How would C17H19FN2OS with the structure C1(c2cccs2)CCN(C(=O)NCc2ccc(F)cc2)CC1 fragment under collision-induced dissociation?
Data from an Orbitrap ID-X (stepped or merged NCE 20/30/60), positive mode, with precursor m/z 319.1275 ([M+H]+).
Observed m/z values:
m/z=56.0493, ab=15; m/z=84.0805, ab=36; m/z=97.0103, ab=14; m/z=109.0446, ab=72; m/z=151.0574, ab=8; m/z=168.0841, ab=100; m/z=194.0633, ab=33; m/z=319.1271, ab=43.
